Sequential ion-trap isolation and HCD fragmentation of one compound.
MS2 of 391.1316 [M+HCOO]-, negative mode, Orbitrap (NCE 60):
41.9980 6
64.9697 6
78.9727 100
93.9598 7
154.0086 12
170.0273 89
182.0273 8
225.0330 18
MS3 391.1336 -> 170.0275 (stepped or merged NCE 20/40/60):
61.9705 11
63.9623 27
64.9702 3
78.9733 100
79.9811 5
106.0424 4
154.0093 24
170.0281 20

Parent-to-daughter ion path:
C19H23N2O5S- -(C12H15NO3)-> C7H8NO2S-
Empirical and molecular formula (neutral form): C18H22N2O3S
Deduced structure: CCC(C(=O)NCCc1ccc(S(N)(=O)=O)cc1)c1ccccc1
Assigned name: 2-phenyl-N-[2-(4-sulfamoylphenyl)ethyl]butanamide
